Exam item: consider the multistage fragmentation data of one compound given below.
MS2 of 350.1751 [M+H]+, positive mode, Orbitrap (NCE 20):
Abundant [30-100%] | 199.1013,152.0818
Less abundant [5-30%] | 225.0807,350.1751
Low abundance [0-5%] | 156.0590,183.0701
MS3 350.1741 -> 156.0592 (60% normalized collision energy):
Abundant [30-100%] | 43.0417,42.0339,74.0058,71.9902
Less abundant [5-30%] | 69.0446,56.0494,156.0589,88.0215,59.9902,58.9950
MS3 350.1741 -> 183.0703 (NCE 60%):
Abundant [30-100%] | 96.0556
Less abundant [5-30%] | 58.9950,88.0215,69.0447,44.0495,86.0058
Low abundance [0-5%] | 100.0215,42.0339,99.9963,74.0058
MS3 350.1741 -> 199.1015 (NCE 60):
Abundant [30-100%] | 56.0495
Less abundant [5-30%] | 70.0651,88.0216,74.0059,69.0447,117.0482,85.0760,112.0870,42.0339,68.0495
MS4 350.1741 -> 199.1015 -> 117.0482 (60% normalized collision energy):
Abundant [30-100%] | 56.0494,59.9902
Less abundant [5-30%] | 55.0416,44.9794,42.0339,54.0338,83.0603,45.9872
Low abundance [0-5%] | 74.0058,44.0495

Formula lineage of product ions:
C15H24N7OS+ -(C9H14N4O)-> C6H10N3S+
C15H24N7OS+ -(C8H13N3O)-> C7H11N4S+
C15H24N7OS+ -(C7H9N3O)-> C8H15N4S+
FORMULA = C15H23N7OS
SMILES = CCc1nn(C)cc1NC(=O)N1CCN(c2nc(CC)ns2)CC1
